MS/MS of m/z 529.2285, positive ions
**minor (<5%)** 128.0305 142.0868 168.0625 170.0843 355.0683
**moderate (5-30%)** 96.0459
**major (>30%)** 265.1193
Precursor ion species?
[2M+H]+
What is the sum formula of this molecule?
C13H16N2O4
Main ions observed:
265.1193 C13H17N2O4+, 96.0459 C5H6NO+
Give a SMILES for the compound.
CC(Oc1cccnc1)C(=O)N1CCCC1C(=O)O
Instrument:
Bruker timsTOF Pro 2
Which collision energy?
40 eV
Collision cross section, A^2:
212.7
